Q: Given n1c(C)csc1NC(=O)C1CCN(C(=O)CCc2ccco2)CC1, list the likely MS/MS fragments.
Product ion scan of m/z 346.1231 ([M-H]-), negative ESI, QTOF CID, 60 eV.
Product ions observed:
274.121 25
152.083 100
150.067 76
113.019 9
112.010 18
97.995 11
95.050 16
68.001 2
CCS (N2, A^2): 191.7
